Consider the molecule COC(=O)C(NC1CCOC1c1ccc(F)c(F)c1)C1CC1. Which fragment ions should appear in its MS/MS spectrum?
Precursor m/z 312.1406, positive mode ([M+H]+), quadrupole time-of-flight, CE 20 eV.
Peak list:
113.060	287	C6H9O2+
127.036	179	C7H5F2+
130.086	88	C6H12NO2+
155.067	89	C9H9F2+
182.078	145	C10H10F2N+
183.062	999	C10H9F2O+
200.088	136	C10H12F2NO+
252.120	155	C14H16F2NO+
282.130	103	C15H18F2NO2+
284.146	73	C15H20F2NO2+
294.131	85	C16H18F2NO2+
312.141	509	C16H20F2NO3+
CCS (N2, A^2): 170.3
